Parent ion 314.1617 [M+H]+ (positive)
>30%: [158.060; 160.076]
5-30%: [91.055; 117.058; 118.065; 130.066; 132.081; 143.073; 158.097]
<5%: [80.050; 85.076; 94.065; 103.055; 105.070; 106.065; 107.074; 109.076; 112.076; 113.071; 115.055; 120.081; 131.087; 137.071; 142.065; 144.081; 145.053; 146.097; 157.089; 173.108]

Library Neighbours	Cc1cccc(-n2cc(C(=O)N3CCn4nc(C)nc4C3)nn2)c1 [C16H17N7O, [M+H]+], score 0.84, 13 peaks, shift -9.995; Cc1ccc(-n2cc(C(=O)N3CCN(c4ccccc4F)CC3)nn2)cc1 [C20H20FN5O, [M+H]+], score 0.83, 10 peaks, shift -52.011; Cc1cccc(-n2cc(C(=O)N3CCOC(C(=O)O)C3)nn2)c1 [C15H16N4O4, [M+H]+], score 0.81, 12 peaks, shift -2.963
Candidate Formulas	C16H19N5O2 (+1.8 ppm), C12H24FNO7 (+2.4 ppm), C11H25FN3O4P (-7.2 ppm), C10H24ClN5O4 (+8.8 ppm); 28 CHNOPSFCl formulas within 10 ppm
Formula	C16H19N5O2
Precursor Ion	C16H20N5O2+
Fragments	145.053 C7H5N4+; 113.071 C5H9N2O+; 91.055 C7H7+
Name	1-{4-[1-(4-methylphenyl)-1H-1,2,3-triazole-4-carbonyl]piperazin-1-yl}ethan-1-one
Smiles	CC(=O)N1CCN(C(=O)c2cn(-c3ccc(C)cc3)nn2)CC1
Instrument	Bruker timsTOF Pro 2
Collision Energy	40 eV
Ccs	173.9
